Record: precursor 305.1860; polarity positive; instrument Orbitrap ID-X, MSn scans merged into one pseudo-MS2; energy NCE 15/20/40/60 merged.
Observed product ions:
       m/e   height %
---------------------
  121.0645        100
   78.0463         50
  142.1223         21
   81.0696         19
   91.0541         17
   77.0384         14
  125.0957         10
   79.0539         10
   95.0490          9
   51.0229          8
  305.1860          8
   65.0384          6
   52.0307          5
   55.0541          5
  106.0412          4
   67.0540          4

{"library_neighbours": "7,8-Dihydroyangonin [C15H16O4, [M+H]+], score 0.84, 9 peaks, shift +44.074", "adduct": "[M+H]+", "neutral_mass": "304.1787", "formula": "C17H24N2O3", "fragments": "142.1223 C8H16NO+; 121.0645 C8H9O+; 78.0463 C6H6+", "rdbe": "7", "groups": "methoxy, urea, benzene ring", "smiles": "c1(CNC(=O)NC2CCC23CCOCC3)ccc(OC)cc1"}
